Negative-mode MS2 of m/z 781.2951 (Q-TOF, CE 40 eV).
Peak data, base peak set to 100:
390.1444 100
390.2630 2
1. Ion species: [2M-H]-
2. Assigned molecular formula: C20H20F3N3O2
